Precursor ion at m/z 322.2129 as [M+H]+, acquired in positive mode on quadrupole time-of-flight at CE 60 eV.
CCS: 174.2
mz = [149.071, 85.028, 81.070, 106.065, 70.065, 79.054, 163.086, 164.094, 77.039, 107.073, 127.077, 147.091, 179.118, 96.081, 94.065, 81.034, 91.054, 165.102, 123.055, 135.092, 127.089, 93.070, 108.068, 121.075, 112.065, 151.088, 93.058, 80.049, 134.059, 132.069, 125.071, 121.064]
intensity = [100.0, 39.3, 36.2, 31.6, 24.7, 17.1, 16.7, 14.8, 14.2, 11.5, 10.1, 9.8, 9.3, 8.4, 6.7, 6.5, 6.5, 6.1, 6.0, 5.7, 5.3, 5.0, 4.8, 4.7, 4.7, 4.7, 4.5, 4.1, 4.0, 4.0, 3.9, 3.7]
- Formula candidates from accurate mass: C17H27N3O3 (+1.2 ppm), C12H28ClN7O (+3.9 ppm), C15H24FN7 (-6.5 ppm), C13H23N9O (+9.5 ppm); 15 CHNOPSFCl formulas within 10 ppm
- What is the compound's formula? C17H27N3O3
- Main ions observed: 149.071 C8H9N2O+; 106.065 C7H8N+; 85.028 C4H5O2+; 81.070 C6H9+; 70.065 C4H8N+
- Any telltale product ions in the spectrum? 70.065 = pyrrolinium (proline/pyrrolidine immonium)
- Proper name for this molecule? 1-[2-(5-methoxy-1,3-dimethyl-1H-pyrazol-4-yl)pyrrolidin-1-yl]-3-(oxolan-2-yl)propan-1-one
- Inferred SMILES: COc1c(C2CCCN2C(=O)CCC2CCCO2)c(C)nn1C
